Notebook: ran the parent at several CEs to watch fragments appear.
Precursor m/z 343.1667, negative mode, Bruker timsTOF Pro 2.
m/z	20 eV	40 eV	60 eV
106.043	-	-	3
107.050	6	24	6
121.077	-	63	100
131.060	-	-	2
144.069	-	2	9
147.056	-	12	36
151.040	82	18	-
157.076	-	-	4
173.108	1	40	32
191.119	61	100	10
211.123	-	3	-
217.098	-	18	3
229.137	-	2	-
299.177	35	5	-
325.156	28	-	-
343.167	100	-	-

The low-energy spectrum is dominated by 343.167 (C19H23N2O4-), the high-energy spectrum by 121.077 (C7H9N2-).
{"adduct": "[M-H]-", "fragments": "325.156 C19H21N2O3-, 299.177 C18H23N2O2-, 217.098 C12H13N2O2-, 191.119 C11H15N2O-, 173.108 C11H13N2-, 151.040 C8H7O3-, 147.056 C8H7N2O-, 121.077 C7H9N2-", "formula": "C19H24N2O4", "smiles": "CCCC(=O)Nc1cccc(NC(=O)C2CC=CCC2C(=O)O)c1C"}
